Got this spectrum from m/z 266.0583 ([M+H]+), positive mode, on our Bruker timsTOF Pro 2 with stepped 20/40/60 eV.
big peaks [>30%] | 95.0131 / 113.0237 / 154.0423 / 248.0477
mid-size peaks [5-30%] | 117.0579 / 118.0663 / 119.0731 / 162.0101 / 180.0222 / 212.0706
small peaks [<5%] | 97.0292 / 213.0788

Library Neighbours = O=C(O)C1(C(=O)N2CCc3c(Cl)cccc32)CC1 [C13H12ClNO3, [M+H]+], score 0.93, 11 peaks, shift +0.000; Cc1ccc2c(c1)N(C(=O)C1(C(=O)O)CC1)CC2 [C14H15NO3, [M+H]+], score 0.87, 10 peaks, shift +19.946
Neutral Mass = 265.0506
Candidate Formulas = C13H12ClNO3 (+1.7 ppm), C9H13F2N3S2 (-3.3 ppm), C6H9ClFN7O2 (+7.5 ppm), C14H7N3O3 (+8.6 ppm); 33 CHNOPSFCl formulas within 10 ppm
Formula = C13H12ClNO3
Fragments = 248.0477 C13H11ClNO2+, 180.0222 C9H7ClNO+, 162.0101 C9H5ClN+, 154.0423 C8H9ClN+, 119.0731 C8H9N+, 117.0579 C8H7N+, 113.0237 C5H5O3+, 95.0131 C5H3O2+
Neutral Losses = H2O (water) to 248.0477
Smiles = N1(C(=O)C2(C(=O)O)CC2)CCc2ccc(Cl)cc21
Name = 1-(6-chloro-2,3-dihydro-1H-indole-1-carbonyl)cyclopropane-1-carboxylic acid
